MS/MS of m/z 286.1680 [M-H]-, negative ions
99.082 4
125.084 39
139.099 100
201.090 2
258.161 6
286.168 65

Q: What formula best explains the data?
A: C15H21N5O
Q: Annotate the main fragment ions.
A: 139.099 C6H11N4-; 125.084 C5H9N4-
Q: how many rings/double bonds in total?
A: 8
Q: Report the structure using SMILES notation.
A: c1(C(C)(C)C)nnnn1CC(=O)Nc1ccc(CC)cc1
Q: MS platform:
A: Bruker timsTOF Pro 2
Q: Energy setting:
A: 20 eV
Q: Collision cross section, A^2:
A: 180.9
